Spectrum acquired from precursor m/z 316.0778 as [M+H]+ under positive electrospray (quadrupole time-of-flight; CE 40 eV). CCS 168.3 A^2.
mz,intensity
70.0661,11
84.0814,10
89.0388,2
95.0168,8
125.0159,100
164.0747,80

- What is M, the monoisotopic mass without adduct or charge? 315.0696
- Which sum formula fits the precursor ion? C14H19ClNO3S+
- MS2 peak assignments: 164.0747 C6H14NO2S+; 125.0159 C7H6Cl+; 70.0661 C4H8N+
- Identify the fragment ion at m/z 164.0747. C6H14NO2S+
- what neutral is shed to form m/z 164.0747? C8H5ClO
- Motif-indicating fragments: 125.0159 = chlorobenzyl, 70.0661 = pyrrolinium (proline/pyrrolidine immonium)
- Identify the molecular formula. C14H18ClNO3S
- From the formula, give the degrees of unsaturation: 6
- Detected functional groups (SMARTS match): amide; benzene ring; pyrrolidine; aryl chloride
- What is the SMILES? CS(=O)(=O)CC1CCCN1C(=O)Cc1ccc(Cl)cc1
- Name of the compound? 2-(4-chlorophenyl)-1-[(2R)-2-(methanesulfonylmethyl)pyrrolidin-1-yl]ethan-1-one
